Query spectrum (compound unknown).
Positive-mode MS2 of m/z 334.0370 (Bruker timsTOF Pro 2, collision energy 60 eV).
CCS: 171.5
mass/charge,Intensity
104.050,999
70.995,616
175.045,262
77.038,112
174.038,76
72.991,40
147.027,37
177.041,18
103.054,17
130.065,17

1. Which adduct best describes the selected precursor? [M+H]+
2. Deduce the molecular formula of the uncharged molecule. C16H12FNO2S2
3. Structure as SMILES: O=S(=O)(Cc1csc(-c2ccccc2)n1)c1ccc(F)cc1
